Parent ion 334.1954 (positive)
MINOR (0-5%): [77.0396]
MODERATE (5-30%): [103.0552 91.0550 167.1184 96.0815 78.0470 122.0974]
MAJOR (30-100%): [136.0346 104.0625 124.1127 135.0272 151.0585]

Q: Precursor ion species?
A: [M+H]+
Q: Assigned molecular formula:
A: C18H27N3OS
Q: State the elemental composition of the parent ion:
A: C18H28N3OS+
Q: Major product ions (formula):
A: 136.0346 C8H8S+, 124.1127 C8H14N+, 104.0625 C8H8+
Q: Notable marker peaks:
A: 91.0550 = benzyl/tropylium, 77.0396 = phenyl
Q: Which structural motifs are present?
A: tertiary amine; urea; thioether; benzene ring; piperidine; pyrrolidine
Q: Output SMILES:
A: CSc1ccc(C(C)NC(=O)NC2CCN3CCCC3C2)cc1
Q: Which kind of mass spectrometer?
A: Bruker timsTOF Pro 2
Q: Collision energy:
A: 60 eV
Q: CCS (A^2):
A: 183.7
